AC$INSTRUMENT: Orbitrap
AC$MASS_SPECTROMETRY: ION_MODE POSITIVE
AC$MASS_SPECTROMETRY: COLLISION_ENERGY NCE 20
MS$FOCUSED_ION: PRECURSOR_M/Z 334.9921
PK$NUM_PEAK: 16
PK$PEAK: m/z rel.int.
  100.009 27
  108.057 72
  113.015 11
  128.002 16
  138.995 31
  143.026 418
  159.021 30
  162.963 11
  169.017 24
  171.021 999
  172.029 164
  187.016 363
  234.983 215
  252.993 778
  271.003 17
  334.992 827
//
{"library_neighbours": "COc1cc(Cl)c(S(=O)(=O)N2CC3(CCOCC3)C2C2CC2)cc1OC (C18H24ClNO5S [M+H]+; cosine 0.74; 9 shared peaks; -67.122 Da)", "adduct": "[M+H]+", "neutral_mass": "333.9849", "candidate_formulas": "C11H11ClN2O4S2 (-0.2 ppm), C10H3N6O6P (-1.0 ppm), C10H13Cl2FO5S (+1.0 ppm), C15H5F2O5P (+1.7 ppm), C9H12Cl2O9 (-3.0 ppm); 50 CHNOPSFCl formulas within 5 ppm", "formula": "C11H11ClN2O4S2", "precursor_ion": "C11H12ClN2O4S2+", "fragments": "234.983 C8H8ClO4S+, 172.029 C8H9ClO2+, 171.021 C8H8ClO2+, 143.026 C7H8ClO+, 138.995 C7H4ClO+", "smiles": "s1ccnc1NS(=O)(=O)c1cc(OC)c(Cl)cc1OC"}
